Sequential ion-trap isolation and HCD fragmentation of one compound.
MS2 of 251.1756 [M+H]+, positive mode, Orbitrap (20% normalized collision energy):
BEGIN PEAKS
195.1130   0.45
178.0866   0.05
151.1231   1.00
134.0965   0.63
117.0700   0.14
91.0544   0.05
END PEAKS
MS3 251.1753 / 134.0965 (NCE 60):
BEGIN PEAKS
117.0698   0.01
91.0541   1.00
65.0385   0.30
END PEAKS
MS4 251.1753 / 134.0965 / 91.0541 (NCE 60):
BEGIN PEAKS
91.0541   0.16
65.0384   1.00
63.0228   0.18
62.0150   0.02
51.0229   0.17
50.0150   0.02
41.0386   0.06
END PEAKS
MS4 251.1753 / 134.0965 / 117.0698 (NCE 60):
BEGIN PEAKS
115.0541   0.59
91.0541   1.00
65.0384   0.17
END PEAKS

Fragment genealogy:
C14H23N2O2+, minus C5H11NO2 gives C9H12N+, minus C2H5N gives C7H7+
C14H23N2O2+, minus C5H11NO2 gives C9H12N+, minus H3N gives C9H9+
Formula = C14H22N2O2
Smiles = CC(C)(C)OC(=O)NC(CN)Cc1ccccc1
